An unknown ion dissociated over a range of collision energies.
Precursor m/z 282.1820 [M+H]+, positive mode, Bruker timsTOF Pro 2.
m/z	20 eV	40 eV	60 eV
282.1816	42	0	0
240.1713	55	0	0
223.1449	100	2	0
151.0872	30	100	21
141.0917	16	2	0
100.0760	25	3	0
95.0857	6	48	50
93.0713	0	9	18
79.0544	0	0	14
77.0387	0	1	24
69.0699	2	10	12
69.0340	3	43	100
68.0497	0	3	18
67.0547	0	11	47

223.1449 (C12H19N2O2+) rules the low-energy spectrum, and 69.0340 (C4H5O+) rules the high-energy one.
Q: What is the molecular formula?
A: C14H23N3O3
Q: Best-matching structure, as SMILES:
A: CC(=O)NC(C)(C)c1noc(C2CCOC2C(C)C)n1
